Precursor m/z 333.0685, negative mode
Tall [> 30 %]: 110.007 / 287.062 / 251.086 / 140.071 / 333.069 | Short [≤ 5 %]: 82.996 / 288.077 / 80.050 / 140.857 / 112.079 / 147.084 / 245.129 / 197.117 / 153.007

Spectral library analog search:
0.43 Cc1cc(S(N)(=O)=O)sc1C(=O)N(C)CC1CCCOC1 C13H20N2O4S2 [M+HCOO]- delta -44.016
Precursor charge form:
[M+HCOO]-
Best-fit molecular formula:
C12H17ClN2O2S
Fragment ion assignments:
287.062 C12H16ClN2O2S-; 251.086 C12H15N2O2S-; 110.007 C5H4NS-
Determine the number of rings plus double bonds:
5
Which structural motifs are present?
alcohol; urea; thiophene; aryl chloride
Name:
1-[(5-chlorothiophen-2-yl)methyl]-3-[(1S,3R)-3-(hydroxymethyl)cyclopentyl]urea
Enter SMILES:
O=C(NCc1ccc(Cl)s1)NC1CCC(CO)C1
MS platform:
Bruker timsTOF Pro 2
Energy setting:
20/40/60 eV combined
CCS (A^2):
178.0
